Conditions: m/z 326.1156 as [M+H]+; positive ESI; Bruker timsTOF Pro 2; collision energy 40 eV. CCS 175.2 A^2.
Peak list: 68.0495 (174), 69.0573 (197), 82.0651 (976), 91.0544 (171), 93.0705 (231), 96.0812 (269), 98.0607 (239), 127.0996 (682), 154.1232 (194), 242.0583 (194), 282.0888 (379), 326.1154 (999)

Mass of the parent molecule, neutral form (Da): 325.1081
Precursor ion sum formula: C16H21ClNO4+
Which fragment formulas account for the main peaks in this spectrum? 282.0888 C14H17ClNO3+; 127.0996 C7H13NO+; 82.0651 C5H8N+
What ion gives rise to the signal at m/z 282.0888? C14H17ClNO3+
Assign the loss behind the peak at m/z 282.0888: C2H4O
Q: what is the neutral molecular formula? C16H20ClNO4
What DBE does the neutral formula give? 7
Which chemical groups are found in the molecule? carboxylic acid; alcohol; tertiary amine; benzene ring; piperidine; pyrrolidine; aryl chloride
Putative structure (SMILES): O=C(O)c1ccc(OCCN2C3CCC2CC(O)C3)c(Cl)c1
